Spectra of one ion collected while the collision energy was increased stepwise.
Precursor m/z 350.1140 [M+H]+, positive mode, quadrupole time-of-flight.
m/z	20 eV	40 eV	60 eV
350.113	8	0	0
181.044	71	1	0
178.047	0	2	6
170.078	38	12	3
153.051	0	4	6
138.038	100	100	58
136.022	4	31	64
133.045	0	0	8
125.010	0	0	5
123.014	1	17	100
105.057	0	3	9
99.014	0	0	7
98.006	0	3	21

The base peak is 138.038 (C7H8NS+) when the collision energy is low and 123.014 (C6H5NS+) when it is high.
Predicted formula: C17H17F2N3OS. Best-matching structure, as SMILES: Fc1ccc(F)c2c1CN(C(=O)NC(c1nccs1)C1CC1)CC2.
